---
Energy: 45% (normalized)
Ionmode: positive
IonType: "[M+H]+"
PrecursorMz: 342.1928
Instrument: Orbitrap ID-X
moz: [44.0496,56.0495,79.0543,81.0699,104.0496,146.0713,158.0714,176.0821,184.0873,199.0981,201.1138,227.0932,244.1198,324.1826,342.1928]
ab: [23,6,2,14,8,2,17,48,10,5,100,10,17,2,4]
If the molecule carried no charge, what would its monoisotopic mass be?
341.1852
Assign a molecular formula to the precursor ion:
C18H24N5O2+
Top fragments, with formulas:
201.1138 C11H13N4+, 158.0714 C9H8N3+, 44.0496 C2H6N+
Identify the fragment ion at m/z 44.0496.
C2H6N+
m/z 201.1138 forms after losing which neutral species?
C7H11NO2
Provide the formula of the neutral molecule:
C18H23N5O2
What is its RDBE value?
10
Anyone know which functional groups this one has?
alcohol; urea; benzene ring
Annotation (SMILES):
O=C(NC1CCC(O)CC1)N1CCn2c(nnc2-c2ccccc2)C1
Library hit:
3-phenyl-N-[(1r,4r)-4-hydroxycyclohexyl]-5H,6H,7H,8H-[1,2,4]triazolo[4,3-a]pyrazine-7-carboxamide
